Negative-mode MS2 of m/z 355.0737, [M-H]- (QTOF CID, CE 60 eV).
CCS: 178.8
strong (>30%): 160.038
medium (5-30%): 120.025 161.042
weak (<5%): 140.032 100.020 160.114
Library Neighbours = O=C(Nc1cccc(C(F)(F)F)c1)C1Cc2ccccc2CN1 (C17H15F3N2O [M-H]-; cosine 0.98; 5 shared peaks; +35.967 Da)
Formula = C16H15F3N2O2S
Fragments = 160.038 C7H5F3N-; 140.032 C7H4F2N-; 120.025 C7H3FN-
Smiles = CC(=O)NC(CC(=O)Nc1cccc(C(F)(F)F)c1)c1cccs1
Name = 3-acetamido-3-(thiophen-2-yl)-N-[3-(trifluoromethyl)phenyl]propanamide
